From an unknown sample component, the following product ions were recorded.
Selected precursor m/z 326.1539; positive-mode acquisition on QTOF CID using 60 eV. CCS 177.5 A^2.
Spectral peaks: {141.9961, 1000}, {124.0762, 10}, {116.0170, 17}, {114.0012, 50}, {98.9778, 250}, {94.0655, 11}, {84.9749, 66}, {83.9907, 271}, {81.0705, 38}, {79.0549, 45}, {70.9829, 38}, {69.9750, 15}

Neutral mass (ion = [M+H]+): 326.1539 - 1.0073 = 325.1466 Da.
We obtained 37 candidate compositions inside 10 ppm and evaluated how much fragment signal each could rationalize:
C15H23N3O3S +1.9 ppm, 100%
C10H24ClN7OS +4.5 ppm, 100%
C9H24N7O2PS +5.1 ppm, 100%
C12H21F2N3O5 +5.2 ppm, 80%
C12H25Cl2N5O +9.3 ppm, 71%
Tied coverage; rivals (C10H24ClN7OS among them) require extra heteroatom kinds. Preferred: C15H23N3O3S, +1.9 ppm, RDBE 6.
Consistent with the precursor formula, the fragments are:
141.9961 C5H4NO2S+, loss of C10H20N2O
114.0012 C4H4NOS+, loss of C11H20N2O2
98.9778 C3HNOS+, loss of C12H23N2O2
84.9749 C3HOS+, loss of C12H23N3O2
83.9907 C3H2NS+, loss of C12H22N2O3
81.0705 C6H9+, loss of C9H15N3O3S
79.0549 C6H7+, loss of C9H17N3O3S
Annotation: COc1cc(C(=O)NC2CC(N3CCOCC3)C2(C)C)sn1, C15H23N3O3S
